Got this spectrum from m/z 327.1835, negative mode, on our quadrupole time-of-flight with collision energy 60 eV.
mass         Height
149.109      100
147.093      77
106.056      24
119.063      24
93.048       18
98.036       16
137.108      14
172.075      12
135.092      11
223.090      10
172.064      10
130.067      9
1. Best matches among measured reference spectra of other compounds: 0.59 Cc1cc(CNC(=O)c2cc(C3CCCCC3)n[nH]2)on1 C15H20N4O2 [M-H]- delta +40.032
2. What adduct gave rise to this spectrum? [M-H]-
3. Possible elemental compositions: C12H30Cl2N6 (-0.4 ppm), C18H24N4O2 (+2.6 ppm), C13H25ClN8 (+5.2 ppm), C15H25F5N2 (-9.2 ppm), C23H24N2 (-9.7 ppm); 29 CHNOPSFCl formulas within 10 ppm
4. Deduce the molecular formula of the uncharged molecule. C18H24N4O2
5. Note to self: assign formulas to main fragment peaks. 149.109 C9H13N2-, 147.093 C9H11N2-, 119.063 C7H7N2-, 106.056 C6H6N2-, 93.048 C5H5N2-
6. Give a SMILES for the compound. Cc1ccc(C(=O)NC2CCCCC2n2cc(CO)nn2)c(C)c1
